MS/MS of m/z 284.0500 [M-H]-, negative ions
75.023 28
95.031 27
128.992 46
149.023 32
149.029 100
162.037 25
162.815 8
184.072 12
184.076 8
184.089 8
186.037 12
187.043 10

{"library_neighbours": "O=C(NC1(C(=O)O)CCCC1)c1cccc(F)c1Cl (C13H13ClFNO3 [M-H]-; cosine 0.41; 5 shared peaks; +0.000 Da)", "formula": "C13H13ClFNO3", "precursor_ion": "C13H12ClFNO3-", "fragments": "184.076 C12H10NO-; 162.037 C9H5FNO-; 149.029 C8H4FNO-; 128.992 C6H3ClF-; 95.031 C6H4F-; 75.023 C6H3-", "smiles": "O=C(O)CN(CC1CC1)C(=O)c1ccc(F)c(Cl)c1", "instrument": "Bruker timsTOF Pro 2", "collision_energy": "60 eV", "ccs": "164.9"}
